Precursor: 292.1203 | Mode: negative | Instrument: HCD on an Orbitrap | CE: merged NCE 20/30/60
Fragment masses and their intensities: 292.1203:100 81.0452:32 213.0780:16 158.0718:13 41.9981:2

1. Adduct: [M-H]-
2. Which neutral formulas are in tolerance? C16H15N5O (-0.3 ppm), C8H19N7O3S (+1.9 ppm), C10H20ClF4N3 (-2.1 ppm), C13H16FN5O2 (-4.2 ppm), C15H19NO5 (+4.3 ppm); 11 CHNOPSFCl formulas within 5 ppm
3. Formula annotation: C16H15N5O
4. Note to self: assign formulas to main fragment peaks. 213.0780 C11H9N4O-, 158.0718 C9H8N3-, 81.0452 C4H5N2-
5. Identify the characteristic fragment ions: 41.9981 = cyanate
6. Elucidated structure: Cc1nccn1-c1ccc(CNC(=O)c2cccnc2)cn1
